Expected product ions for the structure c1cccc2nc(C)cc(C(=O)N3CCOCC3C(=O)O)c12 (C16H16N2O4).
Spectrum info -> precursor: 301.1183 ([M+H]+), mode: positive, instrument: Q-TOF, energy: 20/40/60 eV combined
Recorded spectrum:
-----
301.1198 100 = C16H17N2O4+
144.0809 39 = C10H10N+
143.0733 29 = C10H9N+
188.0711 9
172.0764 8 = C11H10NO+
257.1290 8 = C15H17N2O2+
158.0963 6
-----
Ion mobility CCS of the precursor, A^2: 169.9
